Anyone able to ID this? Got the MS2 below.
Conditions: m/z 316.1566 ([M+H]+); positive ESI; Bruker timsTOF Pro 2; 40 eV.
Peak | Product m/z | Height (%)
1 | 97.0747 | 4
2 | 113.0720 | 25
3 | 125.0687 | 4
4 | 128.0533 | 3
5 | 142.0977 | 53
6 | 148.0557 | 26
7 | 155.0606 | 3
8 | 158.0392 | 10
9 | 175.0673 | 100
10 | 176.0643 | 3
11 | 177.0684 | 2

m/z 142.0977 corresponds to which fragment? C6H12N3O+. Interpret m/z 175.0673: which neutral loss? C6H11N3O. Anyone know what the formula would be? C16H18FN5O. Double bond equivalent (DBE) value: 10. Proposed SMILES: O=C1NCCN1C1CN(Cc2c[nH]nc2-c2ccccc2F)C1.
